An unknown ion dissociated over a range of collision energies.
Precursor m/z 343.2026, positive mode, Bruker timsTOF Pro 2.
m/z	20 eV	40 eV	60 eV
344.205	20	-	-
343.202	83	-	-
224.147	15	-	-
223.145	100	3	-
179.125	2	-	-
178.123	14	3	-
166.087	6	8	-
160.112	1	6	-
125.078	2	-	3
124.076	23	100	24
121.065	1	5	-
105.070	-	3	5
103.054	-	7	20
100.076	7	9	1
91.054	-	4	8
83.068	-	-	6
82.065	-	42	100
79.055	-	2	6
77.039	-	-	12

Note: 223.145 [C12H19N2O2+] is the top peak at low CE, replaced by 82.065 [C5H8N+] once the energy is high.
1. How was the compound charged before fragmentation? [M+H]+
2. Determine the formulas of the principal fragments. 223.145 C12H19N2O2+, 178.123 C11H16NO+, 124.076 C7H10NO+, 103.054 C8H7+, 82.065 C5H8N+, 77.039 C6H5+
3. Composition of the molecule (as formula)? C20H26N2O3
4. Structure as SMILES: Cc1noc(C)c1C(C)CC(=O)N1CC(C)OCC1c1ccccc1
5. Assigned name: 3-(3,5-dimethyl-1,2-oxazol-4-yl)-1-(2-methyl-5-phenylmorpholin-4-yl)butan-1-one
